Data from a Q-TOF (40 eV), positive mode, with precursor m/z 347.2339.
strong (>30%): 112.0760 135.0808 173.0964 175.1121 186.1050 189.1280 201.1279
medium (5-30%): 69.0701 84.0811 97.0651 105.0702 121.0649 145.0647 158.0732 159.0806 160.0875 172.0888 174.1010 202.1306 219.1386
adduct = [M+H]+
formula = C20H30N2O3
smiles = COc1ccc(C)cc1C1(CNC(=O)C2CCC(N)C2)CCOCC1
name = 3-amino-N-{[4-(2-methoxy-5-methylphenyl)oxan-4-yl]methyl}cyclopentane-1-carboxamide
